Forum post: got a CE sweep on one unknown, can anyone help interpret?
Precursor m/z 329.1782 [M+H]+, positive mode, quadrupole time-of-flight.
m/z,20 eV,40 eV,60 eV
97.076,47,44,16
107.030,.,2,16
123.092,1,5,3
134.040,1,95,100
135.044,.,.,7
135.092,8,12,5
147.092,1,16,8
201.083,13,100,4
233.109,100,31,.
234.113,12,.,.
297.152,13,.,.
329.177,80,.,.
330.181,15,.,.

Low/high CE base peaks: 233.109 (C13H14FN2O+) / 134.040 (C8H5FN+).
Fragmentation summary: 297.152 C17H18FN4+, 233.109 C13H14FN2O+, 201.083 C12H10FN2+, 134.040 C8H5FN+, 107.030 C7H4F+, 97.076 C5H9N2+
Molecular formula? C18H21FN4O
Enter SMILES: COC1CC(c2nc(C)c(C)[nH]2)N(Cc2cccc(C#N)c2F)C1
